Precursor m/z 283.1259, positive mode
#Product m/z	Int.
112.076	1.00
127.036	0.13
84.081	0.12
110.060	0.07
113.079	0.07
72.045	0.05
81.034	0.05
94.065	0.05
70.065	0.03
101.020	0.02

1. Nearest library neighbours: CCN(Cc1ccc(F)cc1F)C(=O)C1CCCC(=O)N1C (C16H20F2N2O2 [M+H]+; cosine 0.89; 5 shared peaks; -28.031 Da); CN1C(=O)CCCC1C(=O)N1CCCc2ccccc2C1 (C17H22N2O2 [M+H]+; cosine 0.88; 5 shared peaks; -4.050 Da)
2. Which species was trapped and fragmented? [M+H]+
3. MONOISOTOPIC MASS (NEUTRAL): 282.1180
4. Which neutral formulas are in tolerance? C14H16F2N2O2 (+2.3 ppm), C11H23ClN2O2S (+6.2 ppm), C11H20F2N2O2S (-9.7 ppm); 23 CHNOPSFCl formulas within 10 ppm
5. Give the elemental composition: C14H16F2N2O2
6. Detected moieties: amide, lactam, benzene ring, aryl fluoride
7. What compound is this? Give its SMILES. CN1CCC(NC(=O)Cc2cccc(F)c2F)CC1=O
8. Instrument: Bruker timsTOF Pro 2
9. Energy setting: 60 eV
10. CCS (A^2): 161.0
